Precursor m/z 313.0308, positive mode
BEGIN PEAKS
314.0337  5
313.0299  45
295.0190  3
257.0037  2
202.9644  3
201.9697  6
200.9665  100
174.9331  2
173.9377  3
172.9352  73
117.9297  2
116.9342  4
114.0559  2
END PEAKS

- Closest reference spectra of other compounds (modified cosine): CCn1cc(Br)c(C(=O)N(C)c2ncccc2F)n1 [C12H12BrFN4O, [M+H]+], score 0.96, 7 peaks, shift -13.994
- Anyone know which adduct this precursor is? [M+H]+
- Which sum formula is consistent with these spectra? C11H13BrN4O2
- Exercise: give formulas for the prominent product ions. 200.9665 C6H6BrN2O+; 172.9352 C4H2BrN2O+
- Assigned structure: c1nc(NC(=O)c2nn(CC)cc2Br)oc1CC
- Instrument: Bruker timsTOF Pro 2
- Energy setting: 20/40/60 eV combined
- Collision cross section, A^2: 162.1
